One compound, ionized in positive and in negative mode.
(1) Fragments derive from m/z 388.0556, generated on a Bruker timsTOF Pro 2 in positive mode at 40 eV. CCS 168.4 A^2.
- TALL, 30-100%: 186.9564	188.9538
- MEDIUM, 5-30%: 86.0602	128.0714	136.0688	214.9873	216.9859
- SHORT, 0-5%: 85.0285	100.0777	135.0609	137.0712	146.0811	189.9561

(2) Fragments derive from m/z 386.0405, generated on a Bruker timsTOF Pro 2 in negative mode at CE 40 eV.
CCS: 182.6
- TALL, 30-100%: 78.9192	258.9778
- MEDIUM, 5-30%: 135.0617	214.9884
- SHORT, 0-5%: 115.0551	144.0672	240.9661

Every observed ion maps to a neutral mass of 387.0483 from 388.0556 as [M+H]+, 387.0478 from 386.0405 as [M-H]-.
FORMULA	C16H19BrFNO4
FRAGMENTS	from the [M-H]- precursor, 214.9884 C9H9BrF-, 135.0617 C9H8F-, 78.9192 Br-
SMILES	C1C(CC(=O)O)OCCN1C(=O)C(C)Cc1ccc(F)c(Br)c1
